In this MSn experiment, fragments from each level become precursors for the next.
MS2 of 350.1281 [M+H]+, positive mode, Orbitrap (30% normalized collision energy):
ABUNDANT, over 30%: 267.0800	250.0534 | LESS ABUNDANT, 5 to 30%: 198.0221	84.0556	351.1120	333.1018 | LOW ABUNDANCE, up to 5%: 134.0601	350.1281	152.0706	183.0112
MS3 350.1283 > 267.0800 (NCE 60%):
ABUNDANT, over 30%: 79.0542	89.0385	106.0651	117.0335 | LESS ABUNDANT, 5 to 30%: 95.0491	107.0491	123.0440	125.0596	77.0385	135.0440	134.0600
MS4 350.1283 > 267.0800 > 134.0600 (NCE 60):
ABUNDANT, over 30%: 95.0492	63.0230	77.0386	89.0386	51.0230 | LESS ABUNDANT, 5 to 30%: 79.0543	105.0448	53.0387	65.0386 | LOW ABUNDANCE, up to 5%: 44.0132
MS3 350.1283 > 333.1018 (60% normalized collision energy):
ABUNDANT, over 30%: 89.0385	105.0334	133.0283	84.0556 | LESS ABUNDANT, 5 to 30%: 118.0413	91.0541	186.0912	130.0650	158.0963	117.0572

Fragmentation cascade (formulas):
C15H20N5O3S+ -(C3H5N3)-> C12H15N2O3S+ -(C4H7NO2S)-> C8H8NO+
C15H20N5O3S+ -(H3N)-> C15H17N4O3S+
Formula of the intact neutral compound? C15H19N5O3S
SMILES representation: Cc1ccc(S(=O)(=O)N2CCCC2c2nncn2C)cc1C(N)=O
What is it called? 2-methyl-5-{[2-(4-methyl-4H-1,2,4-triazol-3-yl)pyrrolidin-1-yl]sulfonyl}benzamide
